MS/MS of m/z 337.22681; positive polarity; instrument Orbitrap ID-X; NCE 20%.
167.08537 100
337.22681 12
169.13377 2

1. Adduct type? [M+H]+
2. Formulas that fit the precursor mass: C14H32N4O3S (+0.1 ppm), C12H26F2N8O (-0.7 ppm), C22H28N2O (-1.9 ppm), C15H25FN8 (+2.7 ppm), C14H30ClFN6 (-2.7 ppm); 7 CHNOPSFCl formulas within 5 ppm
3. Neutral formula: C22H28N2O
4. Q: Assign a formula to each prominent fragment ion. 167.08537 C13H11+
5. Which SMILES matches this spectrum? CC(C)(C)NC(=O)C1CCN(C(c2ccccc2)c2ccccc2)C1
